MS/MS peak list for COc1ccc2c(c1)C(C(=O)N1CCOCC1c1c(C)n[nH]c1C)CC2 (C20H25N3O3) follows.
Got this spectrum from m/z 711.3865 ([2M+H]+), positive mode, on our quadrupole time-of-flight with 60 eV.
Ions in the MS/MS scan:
Peak,m/e,Abund
1,86.060,100
2,97.076,8
3,139.087,14
4,147.081,96
5,182.129,7
6,218.118,83
7,260.128,8
8,356.197,83
Ion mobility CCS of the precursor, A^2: 257.2
